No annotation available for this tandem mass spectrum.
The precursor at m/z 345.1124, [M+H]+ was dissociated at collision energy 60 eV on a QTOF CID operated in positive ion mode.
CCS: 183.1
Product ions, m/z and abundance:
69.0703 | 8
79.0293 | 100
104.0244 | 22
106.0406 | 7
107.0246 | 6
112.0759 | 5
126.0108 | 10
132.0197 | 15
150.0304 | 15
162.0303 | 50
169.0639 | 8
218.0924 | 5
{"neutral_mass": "344.1040", "formula": "C17H17ClN4O2", "smiles": "CC1CCN(C(=O)c2nccnc2C(=O)Nc2ccc(Cl)cc2)C1"}
